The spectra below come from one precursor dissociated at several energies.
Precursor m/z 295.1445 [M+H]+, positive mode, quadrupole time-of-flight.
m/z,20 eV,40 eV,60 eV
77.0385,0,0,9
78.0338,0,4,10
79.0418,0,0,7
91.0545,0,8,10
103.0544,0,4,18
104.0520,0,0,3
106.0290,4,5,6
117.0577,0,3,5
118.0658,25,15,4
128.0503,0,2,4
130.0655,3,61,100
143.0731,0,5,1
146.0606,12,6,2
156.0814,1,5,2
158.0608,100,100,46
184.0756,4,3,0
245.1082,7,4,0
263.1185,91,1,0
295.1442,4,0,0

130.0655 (C9H8N+) becomes the base peak at high energy, while 158.0608 (C10H8NO+) holds that role at low energy.
1. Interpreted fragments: 263.1185 C17H15N2O+, 158.0608 C10H8NO+, 146.0606 C9H8NO+, 130.0655 C9H8N+, 118.0658 C8H8N+, 103.0544 C8H7+
2. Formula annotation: C18H18N2O2
3. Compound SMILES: COCc1ccccc1NCc1ccc(-c2cccnc2)o1
